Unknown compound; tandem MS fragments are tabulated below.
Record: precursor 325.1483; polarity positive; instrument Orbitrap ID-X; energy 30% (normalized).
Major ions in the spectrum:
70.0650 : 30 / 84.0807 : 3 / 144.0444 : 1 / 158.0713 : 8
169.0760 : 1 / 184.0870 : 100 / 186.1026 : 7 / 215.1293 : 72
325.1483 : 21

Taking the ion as [M+H]+, the neutral mass is 325.1483 - 1.0073 = 324.1410 Da.
Searched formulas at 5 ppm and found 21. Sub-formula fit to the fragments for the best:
C18H20N4S +0.5 ppm, 100%
C8H18F2N10S +1.7 ppm, 100%
C15H21FN4OS -3.0 ppm, 100%
C15H18F2N4O2 +3.8 ppm, 100%
Equal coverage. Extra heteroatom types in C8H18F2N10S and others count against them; C18H20N4S stands (+0.5 ppm, RDBE 11).
Assigned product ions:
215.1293 C12H15N4+, loss of C6H6S
186.1026 C11H12N3+, loss of C7H9NS
184.0870 C11H10N3+, loss of C7H11NS
158.0713 C9H8N3+, loss of C9H13NS
70.0650 C4H8N+, loss of C14H13N3S
Pieces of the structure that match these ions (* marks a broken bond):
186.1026 *C1CCN(c2cccnc2C#N)CC1
184.0870 *C1CCN(c2cccnc2C#N)CC1
Compound: N#Cc1ncccc1N1CCC(N2CCc3sccc3C2)CC1; Formula: C18H20N4S
